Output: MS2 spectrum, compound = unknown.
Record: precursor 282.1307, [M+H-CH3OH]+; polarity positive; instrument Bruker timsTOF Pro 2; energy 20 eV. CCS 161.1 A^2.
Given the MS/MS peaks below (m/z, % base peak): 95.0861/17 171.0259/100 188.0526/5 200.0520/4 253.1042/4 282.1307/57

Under [M+H-CH3OH]+, neutral M equals 282.1307 + 31.0189 = 313.1496 Da.
Searched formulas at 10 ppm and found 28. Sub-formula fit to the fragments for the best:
C11H19N7O4 -0.7 ppm, 100%
C11H27N3O3S2 +0.8 ppm, 100%
C16H21F2NO3 +2.2 ppm, 100%
C10H23N3O8 +3.6 ppm, 100%
Coverage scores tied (C16H21F2NO3, C11H19N7O4); formula set to C16H21F2NO3 (+2.2 ppm, RDBE 6).
Working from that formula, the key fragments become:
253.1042 C14H15F2O2+, loss of CH3N
200.0520 C9H8F2NO2+, loss of C6H10
188.0526 C8H8F2NO2+, loss of C7H10
171.0259 C8H5F2O2+, loss of C7H13N
95.0861 C7H11+, loss of C8H7F2NO2
Each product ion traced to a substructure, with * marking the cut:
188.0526 *N(*)C(=O)c1cccc(OC(F)F)c1
171.0259 *C(=O)c1cccc(OC(F)F)c1
Answer: C16H21F2NO3, COC1(C)CCCN(C(=O)c2cccc(OC(F)F)c2)CC1
